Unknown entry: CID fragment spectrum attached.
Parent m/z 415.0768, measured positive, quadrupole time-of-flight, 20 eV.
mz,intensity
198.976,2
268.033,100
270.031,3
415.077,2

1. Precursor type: [M+H]+
2. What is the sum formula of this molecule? C19H19BrN4O2
3. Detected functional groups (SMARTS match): methoxy, tertiary amine, benzene ring, pyridine, pyrrolidine, aryl bromide
4. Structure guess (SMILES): COc1ccc(Br)cc1C1CCCN1Cc1nc(-c2ccccn2)no1
